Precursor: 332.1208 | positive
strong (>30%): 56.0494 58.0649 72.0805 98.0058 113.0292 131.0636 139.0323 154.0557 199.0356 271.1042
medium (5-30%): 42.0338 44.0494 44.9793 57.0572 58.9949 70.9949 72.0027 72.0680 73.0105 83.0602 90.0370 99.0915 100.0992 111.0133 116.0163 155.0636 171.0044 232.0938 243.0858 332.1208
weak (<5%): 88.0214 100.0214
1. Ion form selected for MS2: [M+H]+
2. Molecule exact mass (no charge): 331.1137
3. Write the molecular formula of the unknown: C12H21N5O2S2
4. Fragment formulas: 271.1042 C11H19N4S2+; 154.0557 C7H10N2S+; 139.0323 C6H7N2S+; 131.0636 C5H11N2S+; 113.0292 C5H7NS+; 98.0058 C4H4NS+; 58.0649 C3H8N+; 56.0494 C3H6N+
5. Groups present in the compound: tertiary amine, nitro, thioether, thiazole
6. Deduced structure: CNC(=C[N+](=O)[O-])NCCSCc1csc(CN(C)C)n1
7. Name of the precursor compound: Axid Ar
8. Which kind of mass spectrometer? Orbitrap ID-X, MSn scans merged into one pseudo-MS2
9. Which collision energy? stepped or merged NCE 20/30/40/60
